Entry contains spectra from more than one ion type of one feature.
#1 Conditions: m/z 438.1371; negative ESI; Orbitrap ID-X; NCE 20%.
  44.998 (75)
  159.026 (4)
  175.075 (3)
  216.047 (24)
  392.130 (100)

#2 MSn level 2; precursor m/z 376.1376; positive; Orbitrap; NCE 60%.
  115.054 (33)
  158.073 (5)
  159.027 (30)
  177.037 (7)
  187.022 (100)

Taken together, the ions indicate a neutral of 393.1389 from 438.1371 as [M+HCOO]-, 393.1409 from 376.1376 as [M+H-H2O]+.
Question: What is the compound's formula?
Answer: C23H23NO3S
Question: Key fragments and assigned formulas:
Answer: from the [M+H-H2O]+ precursor, 187.022 C11H7OS+, 159.027 C10H7S+, 158.073 C11H10O+, 115.054 C9H7+
Question: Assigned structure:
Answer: COc1ccc2c(c1)CCCC2(O)CNC(=O)c1ccc(-c2ccsc2)cc1
